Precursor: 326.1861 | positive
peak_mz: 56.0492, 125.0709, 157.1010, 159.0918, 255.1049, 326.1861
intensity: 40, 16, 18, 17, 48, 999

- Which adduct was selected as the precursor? [M+H]+
- Neutral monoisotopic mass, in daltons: 325.1790
- Formula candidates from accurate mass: C9H21F2N9O2 (+0.6 ppm), C19H23N3O2 (-0.6 ppm), C11H27N5O4S (+1.4 ppm); 13 CHNOPSFCl formulas within 5 ppm
- Neutral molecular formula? C19H23N3O2
- Give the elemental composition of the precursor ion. C19H24N3O2+
- Structural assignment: O=C(C1CCOCC1)N1CC(n2c(C3CC3)nc3ccccc32)C1
- Instrument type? Orbitrap ID-X
- Collision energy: NCE 20
